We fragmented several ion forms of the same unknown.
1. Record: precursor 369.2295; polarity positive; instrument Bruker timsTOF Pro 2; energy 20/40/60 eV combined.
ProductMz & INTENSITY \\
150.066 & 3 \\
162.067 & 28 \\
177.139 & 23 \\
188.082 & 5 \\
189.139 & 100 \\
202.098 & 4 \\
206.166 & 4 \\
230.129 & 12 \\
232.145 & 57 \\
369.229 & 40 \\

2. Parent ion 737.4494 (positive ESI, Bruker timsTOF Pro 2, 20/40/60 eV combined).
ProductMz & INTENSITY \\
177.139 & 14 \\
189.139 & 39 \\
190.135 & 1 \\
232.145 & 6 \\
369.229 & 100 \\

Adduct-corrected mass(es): 368.2222 from 369.2295 as [M+H]+; 368.2211 from 737.4494 as [2M+H]+.
FORMULA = C21H28N4O2
FRAGMENTS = from the [2M+H]+ precursor, 369.229 C21H29N4O2+; 232.145 C13H18N3O+; 189.139 C12H17N2+; 177.139 C11H17N2+
NAME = 1-(2-hydroxy-1-phenylethyl)-3-{[6-(4-methylpiperidin-1-yl)pyridin-3-yl]methyl}urea
SMILES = CC1CCN(c2ccc(CNC(=O)NC(CO)c3ccccc3)cn2)CC1
